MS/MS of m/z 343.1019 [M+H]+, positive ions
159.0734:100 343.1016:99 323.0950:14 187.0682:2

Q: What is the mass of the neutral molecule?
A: 342.0940
Q: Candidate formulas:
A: C11H14F4N4O4 (-1.4 ppm), C14H13F3N4O3 (+1.9 ppm), C9H17ClF2N8S (-2.1 ppm); 93 CHNOPSFCl formulas within 10 ppm
Q: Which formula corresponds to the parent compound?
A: C14H13F3N4O3
Q: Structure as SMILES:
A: Cc1nn(C(F)F)c(C)c1CC(=O)Nc1ccc(F)cc1[N+](=O)[O-]
Q: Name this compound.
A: 2-[1-(difluoromethyl)-3,5-dimethyl-1H-pyrazol-4-yl]-N-(4-fluoro-2-nitrophenyl)acetamide
Q: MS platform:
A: Bruker timsTOF Pro 2
Q: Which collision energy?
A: 20 eV
Q: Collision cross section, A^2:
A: 175.9
